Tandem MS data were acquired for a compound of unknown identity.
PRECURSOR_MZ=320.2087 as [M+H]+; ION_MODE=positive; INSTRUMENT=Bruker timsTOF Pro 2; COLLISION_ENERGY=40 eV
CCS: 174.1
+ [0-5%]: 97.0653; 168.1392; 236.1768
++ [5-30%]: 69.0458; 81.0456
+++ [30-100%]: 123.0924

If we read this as [M+H]+, the neutral should be 320.2087 - 1.0073 = 319.2014 Da.
Considering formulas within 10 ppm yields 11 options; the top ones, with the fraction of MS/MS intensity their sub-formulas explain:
C13H26FN5O3 -1.7 ppm, 100%
C16H25N5O2 +1.9 ppm, 100%
C14H30N3O3P -3.3 ppm, 100%
C11H26ClN9 +4.6 ppm, 97%
Rather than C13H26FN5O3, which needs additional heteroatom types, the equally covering C16H25N5O2 is selected (+1.9 ppm, RDBE 7).
The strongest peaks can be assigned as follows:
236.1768 C13H22N3O+, loss of C3H4N2O
168.1392 C10H18NO+, loss of C6H8N4O
123.0924 C7H11N2+, loss of C9H15N3O2
81.0456 C4H5N2+, loss of C12H21N3O2
69.0458 C3H5N2+, loss of C13H21N3O2
For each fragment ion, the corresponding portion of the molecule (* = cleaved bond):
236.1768 *C(NC(C)CCn1cccn1)C1CCOCC1
168.1392 *CCC(C)NC(*)C1CCOCC1
123.0924 *C(C)CCn1cccn1
81.0456 *Cn1cccn1
Assigned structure Cc1noc(C(NC(C)CCn2cccn2)C2CCOCC2)n1; molecular formula C16H25N5O2.
Remember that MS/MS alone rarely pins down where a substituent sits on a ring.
